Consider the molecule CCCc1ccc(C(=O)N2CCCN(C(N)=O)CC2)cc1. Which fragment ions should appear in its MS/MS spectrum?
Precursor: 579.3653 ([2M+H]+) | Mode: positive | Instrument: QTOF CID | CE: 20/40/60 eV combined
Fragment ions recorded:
large, >30%: 147.0807,290.1872. medium, 5-30%: 247.1807,273.1585.
